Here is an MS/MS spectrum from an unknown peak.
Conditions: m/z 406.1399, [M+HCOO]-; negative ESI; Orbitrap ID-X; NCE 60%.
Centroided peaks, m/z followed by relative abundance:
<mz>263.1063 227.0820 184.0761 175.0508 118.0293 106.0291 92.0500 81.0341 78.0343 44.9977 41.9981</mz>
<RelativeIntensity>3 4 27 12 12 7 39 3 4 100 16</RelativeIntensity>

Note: [M+HCOO]- assumed; M = 406.1399 - 44.9982 = 361.1417 Da.
Accurate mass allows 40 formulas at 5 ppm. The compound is C21H19N3O3 (-2.6 ppm, 14 rings plus double bonds).
Given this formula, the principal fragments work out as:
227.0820 C13H11N2O2-, loss of C9H9NO3
184.0761 C12H10NO-, loss of C10H10N2O4
175.0508 C9H7N2O2-, loss of C13H13NO3
118.0293 C7H4NO-, loss of C15H16N2O4
106.0291 C6H4NO-, loss of C16H16N2O4
92.0500 C6H6N-, loss of C16H14N2O5
41.9981 CNO-, loss of C21H20N2O4; cyanate
Matched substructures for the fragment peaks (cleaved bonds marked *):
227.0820 *NC(=O)c1nc(-c2ccccc2)oc1C1CC1
184.0761 *c1nc(-c2ccccc2)oc1C1CC1
175.0508 *C(=O)Nc1cccc(C(=O)NC)c1
106.0291 *c1nc(*)c(C2CC2)o1
Record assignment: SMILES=c1(-c2ccccc2)nc(C(=O)Nc2cccc(C(=O)NC)c2)c(C2CC2)o1; formula=C21H19N3O3
Be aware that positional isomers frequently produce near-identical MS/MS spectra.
